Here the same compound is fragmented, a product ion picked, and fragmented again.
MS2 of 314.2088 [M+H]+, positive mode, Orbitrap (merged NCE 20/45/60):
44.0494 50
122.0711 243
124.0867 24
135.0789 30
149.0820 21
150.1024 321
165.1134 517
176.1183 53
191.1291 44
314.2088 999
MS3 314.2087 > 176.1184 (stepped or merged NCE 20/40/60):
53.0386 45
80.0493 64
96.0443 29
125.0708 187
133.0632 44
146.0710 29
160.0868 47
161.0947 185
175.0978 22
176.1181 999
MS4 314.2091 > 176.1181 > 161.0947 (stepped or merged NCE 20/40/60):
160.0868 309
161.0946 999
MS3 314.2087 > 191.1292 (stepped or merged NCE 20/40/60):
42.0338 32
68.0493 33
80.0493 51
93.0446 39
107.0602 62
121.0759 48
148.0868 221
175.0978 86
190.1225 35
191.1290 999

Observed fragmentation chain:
C16H24N7+ -(C6H10N4)-> C10H14N3+ -(CH3)-> C9H11N3+
C16H24N7+ -(C6H9N3)-> C10H15N4+
FORMULA	C16H23N7
SMILES	CCc1cnc(N2CCN(c3ccc(N(C)C)nn3)CC2)nc1
